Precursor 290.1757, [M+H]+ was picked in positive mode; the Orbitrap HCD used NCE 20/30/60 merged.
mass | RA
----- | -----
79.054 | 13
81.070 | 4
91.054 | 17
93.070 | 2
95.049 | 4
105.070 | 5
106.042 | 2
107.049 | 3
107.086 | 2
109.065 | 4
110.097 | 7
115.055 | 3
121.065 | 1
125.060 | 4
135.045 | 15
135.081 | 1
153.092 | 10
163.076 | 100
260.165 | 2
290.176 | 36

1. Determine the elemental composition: C17H23NO3
2. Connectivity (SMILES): CCOc1cc(C(=O)N2CCC3(CCO3)CC2)ccc1C
